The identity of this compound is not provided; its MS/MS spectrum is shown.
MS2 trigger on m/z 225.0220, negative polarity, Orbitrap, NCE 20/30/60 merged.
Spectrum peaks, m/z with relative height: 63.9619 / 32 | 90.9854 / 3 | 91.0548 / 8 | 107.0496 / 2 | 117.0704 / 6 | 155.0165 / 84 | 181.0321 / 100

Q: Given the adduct [M-H]-, what is the neutral mass? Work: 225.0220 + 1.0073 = 226.0293 Da.
The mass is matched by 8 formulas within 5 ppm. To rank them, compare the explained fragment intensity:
C10H10O4S -3.1 ppm, 100%
C5H11ClN4O2S +0.7 ppm, 94%
C8H4F2N4O2 -4.2 ppm, 78%
m/z 91.0548: C7H7- (C10H10O4S); unassigned (C5H11ClN4O2S).
C10H10O4S accounts for the largest share of fragment intensity and is selected (-3.1 ppm, RDBE 6).
Identify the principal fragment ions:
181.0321 C9H9O2S-, loss of carbon dioxide (CO2)
155.0165 C7H7O2S-, loss of C3H2O2
117.0704 C9H9-, loss of CO4S
91.0548 C7H7-, loss of C3H2O4S
90.9854 C2H3O2S-, loss of C8H6O2
63.9619 O2S-, loss of C10H9O2
What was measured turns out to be C(=O)(O)C1Cc2cc(C)ccc2S1(=O)=O, i.e. C10H10O4S.
